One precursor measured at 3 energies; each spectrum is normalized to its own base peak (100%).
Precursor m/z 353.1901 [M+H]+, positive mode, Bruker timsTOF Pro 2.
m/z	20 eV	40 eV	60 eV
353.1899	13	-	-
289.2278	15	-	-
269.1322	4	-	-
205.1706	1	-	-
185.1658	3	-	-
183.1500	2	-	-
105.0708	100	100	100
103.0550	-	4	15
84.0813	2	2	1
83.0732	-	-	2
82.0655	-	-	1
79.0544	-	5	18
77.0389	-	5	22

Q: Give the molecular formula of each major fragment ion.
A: 105.0708 C8H9+; 103.0550 C8H7+; 79.0544 C6H7+; 77.0389 C6H5+
Q: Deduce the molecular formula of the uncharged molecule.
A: C18H28N2O3S
Q: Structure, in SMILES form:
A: C(=O)(CC(C)C)N1CCC(NS(=O)(=O)Cc2ccccc2C)CC1
